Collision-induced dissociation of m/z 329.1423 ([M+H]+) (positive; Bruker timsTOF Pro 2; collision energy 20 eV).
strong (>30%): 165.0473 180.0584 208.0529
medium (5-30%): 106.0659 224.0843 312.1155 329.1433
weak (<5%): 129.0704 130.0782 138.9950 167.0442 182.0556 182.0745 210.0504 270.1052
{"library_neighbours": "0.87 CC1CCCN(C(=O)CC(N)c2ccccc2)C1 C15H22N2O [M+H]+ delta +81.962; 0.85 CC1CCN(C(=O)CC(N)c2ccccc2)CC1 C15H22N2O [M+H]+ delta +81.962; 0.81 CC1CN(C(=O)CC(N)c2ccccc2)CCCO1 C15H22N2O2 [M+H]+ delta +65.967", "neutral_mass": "328.1342", "candidate_formulas": "C19H21ClN2O (+2.4 ppm), C14H21FN4O2S (-5.8 ppm), C10H14F2N10O (+9.2 ppm); 51 CHNOPSFCl formulas within 10 ppm", "formula": "C19H21ClN2O", "fragments": "208.0529 C11H11ClNO+, 180.0584 C10H11ClN+, 165.0473 C10H10Cl+", "smiles": "O=C(CC(N)c1ccccc1)N1CCCC1c1ccc(Cl)cc1", "name": "3-amino-1-[2-(4-chlorophenyl)pyrrolidin-1-yl]-3-phenylpropan-1-one"}
